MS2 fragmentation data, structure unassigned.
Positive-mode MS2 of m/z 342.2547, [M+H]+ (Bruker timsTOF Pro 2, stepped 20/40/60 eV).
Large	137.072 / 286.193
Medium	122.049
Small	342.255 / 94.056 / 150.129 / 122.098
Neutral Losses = C4H8 (butene) to 286.193
Formula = C21H31N3O
Smiles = CCc1cccc(CC)c1NC(=O)c1cc(C(C)C)n(C(C)(C)C)n1
